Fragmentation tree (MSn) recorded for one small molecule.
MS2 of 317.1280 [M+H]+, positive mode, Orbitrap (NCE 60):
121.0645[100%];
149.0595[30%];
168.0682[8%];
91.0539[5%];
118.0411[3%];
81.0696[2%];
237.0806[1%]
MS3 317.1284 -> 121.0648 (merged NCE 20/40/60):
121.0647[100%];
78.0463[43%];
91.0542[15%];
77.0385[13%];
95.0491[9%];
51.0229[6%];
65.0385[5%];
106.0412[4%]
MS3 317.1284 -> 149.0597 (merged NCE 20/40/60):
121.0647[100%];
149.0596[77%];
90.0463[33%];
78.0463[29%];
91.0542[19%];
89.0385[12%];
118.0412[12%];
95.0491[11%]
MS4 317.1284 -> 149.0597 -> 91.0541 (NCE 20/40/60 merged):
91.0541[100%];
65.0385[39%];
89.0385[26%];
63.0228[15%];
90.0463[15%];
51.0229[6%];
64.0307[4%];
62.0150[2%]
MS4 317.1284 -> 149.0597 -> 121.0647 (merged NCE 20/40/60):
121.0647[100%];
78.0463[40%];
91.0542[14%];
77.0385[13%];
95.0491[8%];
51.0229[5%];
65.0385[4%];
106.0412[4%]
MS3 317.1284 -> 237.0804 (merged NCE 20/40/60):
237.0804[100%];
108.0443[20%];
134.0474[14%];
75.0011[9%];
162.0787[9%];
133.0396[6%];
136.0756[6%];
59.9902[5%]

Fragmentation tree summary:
C20H17N2O2+ -(C12H8N2O)-> C8H9O+
C20H17N2O2+ -(C11H8N2)-> C9H9O2+ -(C2H2O2)-> C7H7+
C20H17N2O2+ -(C11H8N2)-> C9H9O2+ -(CO)-> C8H9O+
Identify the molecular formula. C20H16N2O2. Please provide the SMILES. CC(=O)Oc1ccc(Cn2cnc3cc4ccccc4cc32)cc1.
